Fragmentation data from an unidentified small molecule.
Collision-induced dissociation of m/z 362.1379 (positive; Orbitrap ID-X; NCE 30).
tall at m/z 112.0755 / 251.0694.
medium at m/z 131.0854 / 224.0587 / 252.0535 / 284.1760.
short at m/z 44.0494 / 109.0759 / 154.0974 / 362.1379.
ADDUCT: [M+H]+
FORMULA: C17H20ClN5O2
SMILES: Cc1cc(C)n(-c2ccc(Cl)c(C(=O)NC3CCN(C)C(=O)C3)n2)n1
